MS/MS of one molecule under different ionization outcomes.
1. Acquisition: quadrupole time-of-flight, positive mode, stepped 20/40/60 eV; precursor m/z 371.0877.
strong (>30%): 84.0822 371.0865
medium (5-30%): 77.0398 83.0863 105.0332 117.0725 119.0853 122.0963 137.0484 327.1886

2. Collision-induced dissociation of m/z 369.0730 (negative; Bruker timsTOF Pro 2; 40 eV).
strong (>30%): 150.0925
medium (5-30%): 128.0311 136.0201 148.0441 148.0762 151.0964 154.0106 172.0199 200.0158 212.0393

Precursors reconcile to 370.0804 from 371.0877 as [M+H]+; 370.0803 from 369.0730 as [M-H]-.
1. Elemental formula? C16H16F2N2O4S
2. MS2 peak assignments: from the [M-H]- precursor, 200.0158 C11H3FNO2-; 154.0106 C7H2F2NO-; 148.0441 C5H10NO2S-; 136.0201 C7H3FNO-; 128.0311 C6H4F2N-
3. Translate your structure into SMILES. O=S(=O)(c1ccc(C(=O)Nc2cccc(F)c2F)o1)N1CCCCC1
